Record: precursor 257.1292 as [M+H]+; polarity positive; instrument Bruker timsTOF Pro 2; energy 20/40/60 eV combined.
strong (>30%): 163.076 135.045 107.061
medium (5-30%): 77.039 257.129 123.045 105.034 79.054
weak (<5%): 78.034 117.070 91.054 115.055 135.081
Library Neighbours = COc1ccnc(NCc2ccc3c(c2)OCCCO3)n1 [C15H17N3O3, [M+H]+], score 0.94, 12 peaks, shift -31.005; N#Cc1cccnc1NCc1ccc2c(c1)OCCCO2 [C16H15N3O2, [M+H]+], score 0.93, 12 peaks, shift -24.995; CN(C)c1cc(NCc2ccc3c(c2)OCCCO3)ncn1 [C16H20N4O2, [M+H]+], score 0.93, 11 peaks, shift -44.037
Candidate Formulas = C12H17FN2O3 (-1.6 ppm), C15H16N2O2 (+2.9 ppm), C13H21O3P (-3.5 ppm), C10H17ClN6 (+6.3 ppm); 18 CHNOPSFCl formulas within 10 ppm
Formula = C15H16N2O2
Precursor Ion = C15H17N2O2+
Smiles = c1ccc(NCc2ccc3c(c2)OCCCO3)nc1
